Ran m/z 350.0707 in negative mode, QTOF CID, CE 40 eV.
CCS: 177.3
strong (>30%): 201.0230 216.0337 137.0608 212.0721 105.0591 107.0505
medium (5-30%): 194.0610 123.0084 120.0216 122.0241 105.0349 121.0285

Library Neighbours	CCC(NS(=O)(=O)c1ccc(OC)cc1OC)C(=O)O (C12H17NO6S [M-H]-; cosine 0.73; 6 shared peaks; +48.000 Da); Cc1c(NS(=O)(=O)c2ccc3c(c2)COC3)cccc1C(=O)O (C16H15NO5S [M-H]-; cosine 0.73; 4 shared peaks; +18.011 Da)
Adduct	[M-H]-
Neutral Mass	351.0777
Formula	C16H17NO6S
Fragments	216.0337 C8H10NO4S-, 201.0230 C8H9O4S-, 137.0608 C8H9O2-, 121.0285 C7H5O2-, 120.0216 C7H4O2-, 107.0505 C7H7O-, 105.0591 C7H7N-, 105.0349 C7H5O-
Groups	carboxylic acid, methoxy, aniline nitrogen, sulfonamide, benzene ring
Name	3-(2,5-dimethoxybenzenesulfonamido)-2-methylbenzoic acid
Smiles	OC(=O)c1cccc(NS(=O)(=O)c2cc(OC)ccc2OC)c1C
